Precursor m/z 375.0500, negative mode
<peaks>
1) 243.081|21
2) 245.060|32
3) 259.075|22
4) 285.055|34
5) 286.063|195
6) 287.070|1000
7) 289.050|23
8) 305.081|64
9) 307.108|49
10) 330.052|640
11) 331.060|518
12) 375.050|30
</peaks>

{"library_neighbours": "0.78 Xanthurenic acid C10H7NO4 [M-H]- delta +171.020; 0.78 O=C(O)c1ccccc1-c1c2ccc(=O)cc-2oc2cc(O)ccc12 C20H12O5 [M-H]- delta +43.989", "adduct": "[M-H]-", "formula": "C21H12O7", "fragments": "331.060 C20H11O5-, 330.052 C20H10O5-, 287.070 C19H11O3-, 286.063 C19H10O3-, 285.055 C19H9O3-", "neutral_losses": "CO2 (carbon dioxide) to 331.060", "class": "1-benzopyrans", "smiles": "O=C(O)c1ccc2c(c1)C1(OC2=O)c2ccc(O)cc2Oc2cc(O)ccc21", "name": "6-Carboxyfluorescein", "instrument": "Orbitrap ID-X", "collision_energy": "NCE 30"}
